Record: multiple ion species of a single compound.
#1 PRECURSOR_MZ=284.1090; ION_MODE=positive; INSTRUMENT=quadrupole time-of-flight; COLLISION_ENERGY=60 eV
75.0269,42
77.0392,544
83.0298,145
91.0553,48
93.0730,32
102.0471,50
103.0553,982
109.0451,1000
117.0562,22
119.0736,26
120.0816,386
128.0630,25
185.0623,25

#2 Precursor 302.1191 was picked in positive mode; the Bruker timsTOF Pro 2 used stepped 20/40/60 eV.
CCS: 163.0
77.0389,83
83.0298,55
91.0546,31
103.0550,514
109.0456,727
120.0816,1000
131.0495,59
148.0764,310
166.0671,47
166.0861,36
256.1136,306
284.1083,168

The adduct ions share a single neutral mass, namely 301.1123 from 284.1090 as [M+H-H2O]+; 301.1118 from 302.1191 as [M+H]+.
FORMULA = C17H16FNO3
FRAGMENTS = from the [M+H-H2O]+ precursor, 109.0451 C7H6F+
SMILES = C(C(=O)NCC(C(=O)O)c1ccccc1)c1ccccc1F
